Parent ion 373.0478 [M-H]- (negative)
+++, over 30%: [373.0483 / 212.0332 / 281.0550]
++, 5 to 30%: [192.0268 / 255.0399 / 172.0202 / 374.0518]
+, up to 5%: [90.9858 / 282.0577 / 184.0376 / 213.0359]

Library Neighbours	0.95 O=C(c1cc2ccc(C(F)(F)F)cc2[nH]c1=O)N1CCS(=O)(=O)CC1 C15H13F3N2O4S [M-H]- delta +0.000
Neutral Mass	374.0548
Candidate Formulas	C13H7F5N6O2 (0.0 ppm), C15H13F3N2O4S (+0.7 ppm), C9H17F2N6O2PS2 (-2.5 ppm), C20H11ClN4O2 (-5.3 ppm); 180 CHNOPSFCl formulas within 10 ppm
Formula	C15H13F3N2O4S
Smiles	O=C(c1cc2cccc(C(F)(F)F)c2[nH]c1=O)N1CCS(=O)(=O)CC1
Instrument	Bruker timsTOF Pro 2
Collision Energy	stepped 20/40/60 eV
Ccs	177.8
